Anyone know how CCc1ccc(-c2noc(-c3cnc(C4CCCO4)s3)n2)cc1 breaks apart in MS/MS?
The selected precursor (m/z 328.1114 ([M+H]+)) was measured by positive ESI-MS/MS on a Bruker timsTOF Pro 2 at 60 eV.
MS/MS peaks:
136.022;100 C7H6NS+
124.022;29 C6H6NS+
105.070;25 C8H9+
77.039;24 C6H5+
79.054;24 C6H7+
103.055;24 C8H7+
110.008;23 C5H4NS+
96.003;16 C5H4S+
97.011;15
80.050;13
104.052;12
173.071;12 C10H9N2O+
132.045;11
98.006;9 C4H4NS+
109.011;8 C6H5S+
93.058;7
